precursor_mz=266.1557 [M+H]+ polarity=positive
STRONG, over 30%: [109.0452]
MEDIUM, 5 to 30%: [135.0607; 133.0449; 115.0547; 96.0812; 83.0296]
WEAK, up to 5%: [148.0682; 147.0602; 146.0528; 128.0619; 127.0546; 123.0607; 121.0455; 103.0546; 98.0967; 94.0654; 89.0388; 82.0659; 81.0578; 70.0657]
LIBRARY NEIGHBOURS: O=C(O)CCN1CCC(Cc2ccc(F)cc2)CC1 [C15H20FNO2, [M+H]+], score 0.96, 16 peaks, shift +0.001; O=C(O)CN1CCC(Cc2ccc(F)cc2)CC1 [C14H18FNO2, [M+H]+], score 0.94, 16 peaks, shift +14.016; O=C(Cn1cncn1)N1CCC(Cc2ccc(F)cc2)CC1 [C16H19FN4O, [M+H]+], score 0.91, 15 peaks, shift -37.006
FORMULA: C15H20FNO2
FRAGMENTS: 135.0607 C9H8F+; 133.0449 C9H6F+; 115.0547 C9H7+; 109.0452 C7H6F+; 96.0812 C6H10N+
DIAGNOSTIC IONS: 109.0452 = fluorobenzyl
SMILES: C(CN1CCC(Cc2cccc(F)c2)CC1)C(=O)O
NAME: 3-{4-[(3-fluorophenyl)methyl]piperidin-1-yl}propanoic acid
INSTRUMENT: Bruker timsTOF Pro 2
COLLISION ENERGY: 60 eV
CCS: 166.1
